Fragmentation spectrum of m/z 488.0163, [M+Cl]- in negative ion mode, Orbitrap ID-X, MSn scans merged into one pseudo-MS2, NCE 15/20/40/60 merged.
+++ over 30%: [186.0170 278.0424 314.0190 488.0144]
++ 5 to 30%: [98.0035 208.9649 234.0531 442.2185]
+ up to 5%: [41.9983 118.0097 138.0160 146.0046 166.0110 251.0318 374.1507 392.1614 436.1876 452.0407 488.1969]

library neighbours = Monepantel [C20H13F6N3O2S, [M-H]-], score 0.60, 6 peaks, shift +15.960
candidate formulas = C29H9ClFN3 (0.0 ppm), C18H13F6NO4S (-0.1 ppm), C12H16ClN7O8S (-0.1 ppm), C17H15N3O10S (-2.0 ppm); 180 CHNOPSFCl formulas within 5 ppm
formula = C18H13F6NO4S
groups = nitrile, benzene ring, trifluoromethyl
smiles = N#Cc1c(Oc2cccc(OS(=O)(=O)CCCC(F)(F)F)c2)cccc1C(F)(F)F
name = BAY 59-3074
